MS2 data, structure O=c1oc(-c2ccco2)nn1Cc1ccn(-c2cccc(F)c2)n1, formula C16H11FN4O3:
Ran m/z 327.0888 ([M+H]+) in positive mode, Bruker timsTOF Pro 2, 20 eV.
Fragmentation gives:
175.067 = 100 C10H8FN2+; 190.078 = 8; 255.104 = 18; 283.100 = 11 C15H12FN4O+; 327.089 = 17 C16H12FN4O3+
Ion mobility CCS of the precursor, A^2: 173.7
